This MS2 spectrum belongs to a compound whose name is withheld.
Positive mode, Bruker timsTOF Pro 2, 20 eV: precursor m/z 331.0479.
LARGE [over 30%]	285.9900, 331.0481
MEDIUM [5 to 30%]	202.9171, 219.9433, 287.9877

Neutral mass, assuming [M+H]+: 331.0479 - 1.0073 = 330.0406 Da.
The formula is C13H19BrN2OS (+1.4 ppm, RDBE 5).
Major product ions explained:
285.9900 C11H13BrNOS+, loss of dimethylamine or ethylamine (C2H7N)
219.9433 C6H7BrNOS+, loss of C7H13N
202.9171 C6H4BrOS+, loss of C7H16N2
Structural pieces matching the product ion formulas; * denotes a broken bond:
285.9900 *C1CCCC1NC(=O)c1cc(C)sc1Br
219.9433 *NC(=O)c1cc(C)sc1Br
202.9171 *C(=O)c1cc(C)sc1Br
Hence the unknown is Cc1cc(C(=O)NC2CCCC2N(C)C)c(Br)s1, corresponding to C13H19BrN2OS.
